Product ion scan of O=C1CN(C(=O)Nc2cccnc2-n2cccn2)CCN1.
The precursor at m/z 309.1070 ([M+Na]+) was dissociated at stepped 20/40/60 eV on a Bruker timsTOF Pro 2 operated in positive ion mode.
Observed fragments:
strong (>30%): 309.108 [C13H14N6NaO2+] 209.044 [C9H6N4NaO+] 123.053 [C4H8N2NaO+]
weak (<5%): 210.041
